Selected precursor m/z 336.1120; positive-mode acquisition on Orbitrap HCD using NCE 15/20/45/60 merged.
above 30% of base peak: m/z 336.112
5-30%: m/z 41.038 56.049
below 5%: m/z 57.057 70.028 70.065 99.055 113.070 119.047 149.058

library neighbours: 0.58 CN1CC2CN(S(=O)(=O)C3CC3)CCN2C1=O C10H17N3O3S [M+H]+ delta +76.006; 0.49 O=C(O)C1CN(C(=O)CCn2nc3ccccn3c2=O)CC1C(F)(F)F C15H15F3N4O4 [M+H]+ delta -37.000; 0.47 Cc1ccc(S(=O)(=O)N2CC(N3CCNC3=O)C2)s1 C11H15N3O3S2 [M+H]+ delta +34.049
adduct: [M+H]+
candidate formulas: C12H19F2N5S2 (-0.8 ppm), C14H17N5O3S (-1.5 ppm), C9H17F4N5O2S (+2.4 ppm), C14H14F5N3O (-2.9 ppm), C11H23F2NO4S2 (+3.2 ppm); 34 CHNOPSFCl formulas within 5 ppm
formula: C14H17N5O3S
precursor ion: C14H18N5O3S+
fragments: 113.070 C5H9N2O+, 56.049 C3H6N+, 41.038 C3H5+
smiles: O=C(c1ccc2nccn2n1)N1CCN(S(=O)(=O)C2CC2)CC1
